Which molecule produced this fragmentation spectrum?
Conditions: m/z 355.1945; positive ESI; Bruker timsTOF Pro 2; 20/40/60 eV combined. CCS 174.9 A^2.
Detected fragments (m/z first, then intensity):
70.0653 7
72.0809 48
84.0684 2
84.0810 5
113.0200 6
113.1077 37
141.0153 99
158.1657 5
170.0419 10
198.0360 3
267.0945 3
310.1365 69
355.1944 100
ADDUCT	[M+H]+
NEUTRAL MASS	354.1867
PRECURSOR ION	C17H25F2N4O2+
FRAGMENTS	310.1365 C15H18F2N3O2+; 170.0419 C8H6F2NO+; 141.0153 C7H3F2O+; 113.1077 C6H13N2+; 113.0200 C6H3F2+; 84.0810 C5H10N+; 72.0809 C4H10N+; 70.0653 C4H8N+
NEUTRAL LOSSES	C2H7N (dimethylamine or ethylamine) to 310.1365
FORMULA	C17H24F2N4O2
RDBE	7
GROUPS	amide; tertiary amine; benzene ring; piperazine; aryl fluoride
NAME	N-(2-{4-[2-(dimethylamino)ethyl]piperazin-1-yl}-2-oxoethyl)-2,4-difluorobenzamide
SMILES	CN(C)CCN1CCN(C(=O)CNC(=O)c2ccc(F)cc2F)CC1
